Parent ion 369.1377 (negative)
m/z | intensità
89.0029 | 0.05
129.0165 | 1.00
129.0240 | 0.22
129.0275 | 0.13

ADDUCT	[M+HCOO]-
FORMULA	C15H18F2N4O2
PRECURSOR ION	C16H19F2N4O4-
GROUPS	urea, benzene ring, pyrazole, aryl fluoride
SMILES	CN(Cc1cnn(C)c1)C(=O)NCCOc1ccc(F)c(F)c1
INSTRUMENT	Bruker timsTOF Pro 2
COLLISION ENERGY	60 eV
CCS	184.1
